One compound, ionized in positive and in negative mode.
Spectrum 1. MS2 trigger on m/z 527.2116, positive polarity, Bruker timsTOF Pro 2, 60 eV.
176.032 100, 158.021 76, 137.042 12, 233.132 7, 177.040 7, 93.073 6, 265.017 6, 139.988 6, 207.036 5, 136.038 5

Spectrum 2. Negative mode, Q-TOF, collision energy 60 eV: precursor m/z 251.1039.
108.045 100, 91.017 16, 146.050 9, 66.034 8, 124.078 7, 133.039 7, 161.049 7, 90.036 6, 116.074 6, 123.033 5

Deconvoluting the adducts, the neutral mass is 252.1112 from 527.2116 as [2M+Na]+; 252.1112 from 251.1039 as [M-H]-.
1. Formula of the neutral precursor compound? C12H16N2O4
2. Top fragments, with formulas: from the [2M+Na]+ precursor, 158.021 C7H5NNaO2+, 139.988 C7HNaO2+, 136.038 C5H7NNaO2+
3. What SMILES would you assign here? CCCN(CC(=O)O)C(=O)c1ccc(C)[nH]c1=O
